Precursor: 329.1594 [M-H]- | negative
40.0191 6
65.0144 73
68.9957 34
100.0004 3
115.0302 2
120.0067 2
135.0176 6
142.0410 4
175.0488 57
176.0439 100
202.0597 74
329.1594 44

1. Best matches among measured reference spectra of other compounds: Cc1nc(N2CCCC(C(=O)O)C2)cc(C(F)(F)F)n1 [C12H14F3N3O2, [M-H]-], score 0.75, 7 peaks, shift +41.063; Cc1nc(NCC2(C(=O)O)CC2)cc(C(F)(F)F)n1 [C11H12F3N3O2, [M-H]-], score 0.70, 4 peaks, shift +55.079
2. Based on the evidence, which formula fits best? C15H21F3N4O
3. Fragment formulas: 202.0597 C8H7F3N3-; 176.0439 C6H5F3N3-; 175.0488 C7H6F3N2-
4. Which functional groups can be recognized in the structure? tertiary amine, pyrrolidine, pyrimidine, trifluoromethyl
5. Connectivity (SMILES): Cc1nc(NC2CCN(C3CCOCC3)C2)cc(C(F)(F)F)n1
6. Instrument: Orbitrap ID-X, MSn scans merged into one pseudo-MS2
7. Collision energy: NCE 20/40/60 merged
